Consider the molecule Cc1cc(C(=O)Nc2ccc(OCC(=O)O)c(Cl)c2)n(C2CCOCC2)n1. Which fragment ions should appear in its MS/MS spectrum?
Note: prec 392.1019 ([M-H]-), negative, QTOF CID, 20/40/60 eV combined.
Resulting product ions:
333.089:1000
167.986:292 <C7H3ClNO2->
392.103:235 <C18H19ClN3O5->
348.113:101 <C17H19ClN3O3->
140.998:90
312.136:47 <C17H18N3O3->
249.032:41
275.047:41
124.051:25 <C5H6N3O->
288.055:21 <C14H11ClN3O2->
